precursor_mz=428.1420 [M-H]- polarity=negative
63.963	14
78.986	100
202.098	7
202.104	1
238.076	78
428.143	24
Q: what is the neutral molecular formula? C19H28ClN3O4S
Precursor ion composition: C19H27ClN3O4S-
What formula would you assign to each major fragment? 238.076 C11H13ClN3O-; 202.098 C11H12N3O-; 78.986 CH3O2S-; 63.963 O2S-
The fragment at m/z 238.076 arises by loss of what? C8H14O3S
How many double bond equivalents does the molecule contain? 7
Groups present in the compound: amide; sulfone; pyridine; piperidine; aryl chloride
Top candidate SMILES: CS(=O)(=O)CC1(CNc2ncc(C(=O)N3CCCCC3)cc2Cl)CCOCC1
Which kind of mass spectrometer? Bruker timsTOF Pro 2
Which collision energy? 40 eV
CCS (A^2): 205.9
